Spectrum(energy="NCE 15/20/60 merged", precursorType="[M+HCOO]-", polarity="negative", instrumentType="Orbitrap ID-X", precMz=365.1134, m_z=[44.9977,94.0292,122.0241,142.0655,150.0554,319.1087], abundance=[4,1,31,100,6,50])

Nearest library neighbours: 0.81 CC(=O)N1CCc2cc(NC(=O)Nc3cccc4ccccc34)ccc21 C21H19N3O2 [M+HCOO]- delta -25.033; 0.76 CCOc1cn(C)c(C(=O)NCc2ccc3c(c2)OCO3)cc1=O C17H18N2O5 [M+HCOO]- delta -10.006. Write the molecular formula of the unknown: C19H16N2O3. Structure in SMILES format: O=C(Nc1ccc2c(c1)OCCO2)Nc1cccc2ccccc12.
